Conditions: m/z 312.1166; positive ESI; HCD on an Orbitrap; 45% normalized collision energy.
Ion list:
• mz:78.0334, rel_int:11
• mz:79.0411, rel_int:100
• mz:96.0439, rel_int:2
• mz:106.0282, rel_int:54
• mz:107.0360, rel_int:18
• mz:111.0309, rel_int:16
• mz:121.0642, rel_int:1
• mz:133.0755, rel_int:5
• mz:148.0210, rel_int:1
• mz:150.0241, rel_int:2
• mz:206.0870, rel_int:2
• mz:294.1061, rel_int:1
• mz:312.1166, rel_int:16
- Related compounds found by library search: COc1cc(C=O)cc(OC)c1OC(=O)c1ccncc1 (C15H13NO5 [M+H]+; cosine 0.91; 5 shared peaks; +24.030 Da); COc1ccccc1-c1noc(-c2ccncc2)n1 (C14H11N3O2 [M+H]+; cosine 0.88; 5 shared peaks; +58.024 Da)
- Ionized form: [M+H]+
- Formula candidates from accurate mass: C11H16F3N3O4 (+0.1 ppm), C17H17N3OS (+0.3 ppm), C14H15F2N3O3 (+3.8 ppm), C12H12F3N7 (-4.2 ppm), C14H15F6N (-5.0 ppm); 17 CHNOPSFCl formulas within 5 ppm
- What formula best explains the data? C17H17N3OS
- Top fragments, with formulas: 107.0360 C6H5NO+, 106.0282 C6H4NO+, 79.0411 C5H5N+, 78.0334 C5H4N+
- Notes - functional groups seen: amide, nitrile, pyridine, thiophene
- Structure, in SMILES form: CCC1CCc2c(sc(NC(=O)c3ccncc3)c2C#N)C1
- Identity: N-(3-cyano-6-ethyl-4,5,6,7-tetrahydro-1-benzothiophen-2-yl)pyridine-4-carboxamide
